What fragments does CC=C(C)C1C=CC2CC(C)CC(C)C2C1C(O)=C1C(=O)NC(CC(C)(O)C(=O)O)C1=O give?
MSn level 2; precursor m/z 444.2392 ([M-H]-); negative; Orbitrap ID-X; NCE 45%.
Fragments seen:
<mz>41.9984 57.0345 87.0087 94.0662 95.0502 96.0455 112.0404 138.0560 156.0666 158.0459 259.2054 314.2108 338.2471 340.1894 382.2363 426.2259</mz>
<intensity>65 78 1000 51 37 52 142 148 52 96 96 31 26 147 64 28</intensity>
<ion>"CNO-" "C3H5O-" "C3H3O3-" "" "" "C5H6NO-" "C5H6NO2-" "C7H8NO2-" "C7H10NO3-" "C6H8NO4-" "C18H27O-" "" "" "" "" ""</ion>
